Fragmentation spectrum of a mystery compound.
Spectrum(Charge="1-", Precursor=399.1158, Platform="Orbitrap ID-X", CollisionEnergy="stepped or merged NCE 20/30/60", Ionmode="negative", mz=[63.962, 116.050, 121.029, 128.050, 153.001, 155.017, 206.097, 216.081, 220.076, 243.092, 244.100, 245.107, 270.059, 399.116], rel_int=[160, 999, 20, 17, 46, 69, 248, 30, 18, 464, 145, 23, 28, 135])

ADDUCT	[M-H]-
FORMULA	C24H20N2O2S
SMILES	O=S(=O)(Cc1ccccc1)N1C=Cc2ccccc2C1c1c[nH]c2ccccc12
NAME	IBR2
